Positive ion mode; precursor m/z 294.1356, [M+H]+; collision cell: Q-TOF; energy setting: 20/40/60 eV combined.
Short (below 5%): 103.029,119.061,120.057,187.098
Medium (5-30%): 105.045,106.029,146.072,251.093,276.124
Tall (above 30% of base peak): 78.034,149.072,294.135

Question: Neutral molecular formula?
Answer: C16H15N5O
Question: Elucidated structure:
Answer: N#Cc1ccnc(N2CCN(C(=O)c3ccccn3)CC2)c1
